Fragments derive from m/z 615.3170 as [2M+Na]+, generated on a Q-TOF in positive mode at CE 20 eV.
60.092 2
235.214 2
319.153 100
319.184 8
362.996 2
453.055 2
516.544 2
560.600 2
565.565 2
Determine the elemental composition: C17H20N4O. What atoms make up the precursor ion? C34H40N8NaO2+. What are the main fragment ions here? 319.153 C17H20N4NaO+.
